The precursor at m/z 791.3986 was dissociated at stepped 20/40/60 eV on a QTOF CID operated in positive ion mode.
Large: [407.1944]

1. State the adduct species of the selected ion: [2M+Na]+
2. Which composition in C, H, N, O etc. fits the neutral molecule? C22H28N2O4
3. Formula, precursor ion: C44H56N4NaO8+
4. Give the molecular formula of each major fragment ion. 407.1944 C22H28N2NaO4+
